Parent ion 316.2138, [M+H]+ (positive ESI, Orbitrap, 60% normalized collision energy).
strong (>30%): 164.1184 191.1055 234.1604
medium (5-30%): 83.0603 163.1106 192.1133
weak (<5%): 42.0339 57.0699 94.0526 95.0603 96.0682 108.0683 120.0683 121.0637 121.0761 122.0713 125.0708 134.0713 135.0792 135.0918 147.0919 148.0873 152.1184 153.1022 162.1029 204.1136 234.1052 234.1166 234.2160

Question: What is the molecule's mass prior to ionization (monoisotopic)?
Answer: 315.2059
Question: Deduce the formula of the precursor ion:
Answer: C17H26N5O+
Question: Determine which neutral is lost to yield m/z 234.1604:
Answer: C4H6N2
Question: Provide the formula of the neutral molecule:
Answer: C17H25N5O
Question: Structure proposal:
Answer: CC(C)Cc1cc(N2CCC(O)(c3nccn3C)CC2)ncn1
